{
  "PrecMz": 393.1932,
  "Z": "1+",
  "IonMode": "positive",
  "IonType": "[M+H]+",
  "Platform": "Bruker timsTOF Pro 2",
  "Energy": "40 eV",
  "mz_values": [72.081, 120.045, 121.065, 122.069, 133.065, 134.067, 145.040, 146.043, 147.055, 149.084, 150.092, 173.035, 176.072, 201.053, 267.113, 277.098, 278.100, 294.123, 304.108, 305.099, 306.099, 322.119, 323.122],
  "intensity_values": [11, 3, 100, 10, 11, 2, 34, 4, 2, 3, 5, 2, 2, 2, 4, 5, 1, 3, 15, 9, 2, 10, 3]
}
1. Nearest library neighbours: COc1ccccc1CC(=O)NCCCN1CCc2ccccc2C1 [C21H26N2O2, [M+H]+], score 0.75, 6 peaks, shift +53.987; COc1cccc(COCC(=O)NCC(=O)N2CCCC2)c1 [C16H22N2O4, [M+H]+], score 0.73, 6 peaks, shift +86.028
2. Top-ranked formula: C22H24N4O3
3. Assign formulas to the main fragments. 304.108 C18H14N3O2+, 145.040 C8H5N2O+, 133.065 C9H9O+, 121.065 C8H9O+, 72.081 C4H10N+
4. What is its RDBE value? 13
5. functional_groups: amide; methoxy; tertiary amine; benzene ring; pyrrolidine; pyrimidine
6. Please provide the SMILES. n1c(C(=O)NCC(c2ccc(OC)cc2)N2CCCC2)[nH]c(=O)c2ccccc12
